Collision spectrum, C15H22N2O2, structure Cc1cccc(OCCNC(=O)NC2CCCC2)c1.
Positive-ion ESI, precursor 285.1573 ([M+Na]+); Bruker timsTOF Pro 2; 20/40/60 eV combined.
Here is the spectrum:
- 77.0403: 44 C6H5+
- 82.0661: 42 C5H8N+
- 91.0546: 202 C7H7+
- 95.0609: 40 C5H7N2+
- 97.0763: 229 C5H9N2+
- 105.0706: 35 C8H9+
- 109.0767: 839 C6H9N2+
- 115.0553: 189 C9H7+
- 117.0700: 205 C9H9+
- 135.0930: 139 C8H11N2+
- 137.1082: 112 C8H13N2+
- 145.0655: 49
- 145.1032: 49
- 153.1023: 1000 C8H13N2O+
- 173.0942: 46
- 285.1577: 546 C15H22N2NaO2+
CCS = 173.4
